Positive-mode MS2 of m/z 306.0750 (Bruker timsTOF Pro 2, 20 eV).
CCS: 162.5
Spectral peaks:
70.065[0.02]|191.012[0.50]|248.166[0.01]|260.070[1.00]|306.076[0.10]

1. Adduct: [M+H]+
2. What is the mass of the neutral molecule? 305.0675
3. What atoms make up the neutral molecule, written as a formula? C13H11F4NO3
4. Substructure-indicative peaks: 70.065 = pyrrolinium (proline/pyrrolidine immonium)
5. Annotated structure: O=C(O)C1CCCN1C(=O)c1cc(F)cc(C(F)(F)F)c1
